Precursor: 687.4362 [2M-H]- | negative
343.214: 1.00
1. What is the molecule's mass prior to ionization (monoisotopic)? 344.2212
2. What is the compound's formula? C19H28N4O2
3. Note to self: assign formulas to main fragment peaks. 343.214 C19H27N4O2-
4. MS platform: Bruker timsTOF Pro 2
5. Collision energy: 20 eV
6. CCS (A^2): 270.1
